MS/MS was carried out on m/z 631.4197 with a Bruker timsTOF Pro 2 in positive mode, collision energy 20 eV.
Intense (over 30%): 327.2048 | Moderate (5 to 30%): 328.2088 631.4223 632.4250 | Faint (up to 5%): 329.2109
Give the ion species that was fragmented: [2M+Na]+
Molecular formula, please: C18H28N2O2
Which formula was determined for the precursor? C36H56N4NaO4+
